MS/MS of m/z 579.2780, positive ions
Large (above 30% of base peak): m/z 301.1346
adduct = [2M+Na]+
formula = C12H20F2N2O3
instrument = Bruker timsTOF Pro 2
collision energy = stepped 20/40/60 eV
ccs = 231.9
